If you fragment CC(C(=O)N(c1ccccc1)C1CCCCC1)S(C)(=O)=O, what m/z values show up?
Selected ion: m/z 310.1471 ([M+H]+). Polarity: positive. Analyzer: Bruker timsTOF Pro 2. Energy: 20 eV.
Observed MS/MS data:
94.0653 / 21%; 135.0118 / 6%; 149.0840 / 8%; 210.0591 / 14%; 228.0699 / 100%; 230.0671 / 6%; 310.1471 / 3%
Ion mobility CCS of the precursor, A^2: 169.1
